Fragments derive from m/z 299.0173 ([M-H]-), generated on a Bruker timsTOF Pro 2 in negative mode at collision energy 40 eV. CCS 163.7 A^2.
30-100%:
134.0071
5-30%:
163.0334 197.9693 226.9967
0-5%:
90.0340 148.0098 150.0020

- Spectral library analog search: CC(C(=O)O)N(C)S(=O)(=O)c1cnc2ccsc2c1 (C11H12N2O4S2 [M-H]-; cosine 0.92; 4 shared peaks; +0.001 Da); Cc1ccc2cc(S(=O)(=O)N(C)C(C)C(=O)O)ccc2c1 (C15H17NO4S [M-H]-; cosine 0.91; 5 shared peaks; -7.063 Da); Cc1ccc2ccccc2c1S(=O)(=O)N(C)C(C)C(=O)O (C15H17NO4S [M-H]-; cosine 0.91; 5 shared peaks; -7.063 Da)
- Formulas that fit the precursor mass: C11H10ClFN4OS (-0.7 ppm), C11H12N2O4S2 (+2.4 ppm), C10H8F4O6 (-3.7 ppm), C8H11ClF2N4O2S (-4.5 ppm), C7H9F5O7 (-7.6 ppm); 73 CHNOPSFCl formulas within 10 ppm
- Molecular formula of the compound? C11H12N2O4S2
- Composition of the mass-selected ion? C11H11N2O4S2-
- Give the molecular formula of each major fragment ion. 226.9967 C8H7N2O2S2-, 197.9693 C7H4NO2S2-, 134.0071 C7H4NS-
- Functional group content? carboxylic acid, sulfonamide, benzene ring, thiazole
- Tentative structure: CC(C(=O)O)N(C)S(=O)(=O)c1ccc2ncsc2c1
- Which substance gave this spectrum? 2-(N-methyl-1,3-benzothiazole-6-sulfonamido)propanoic acid
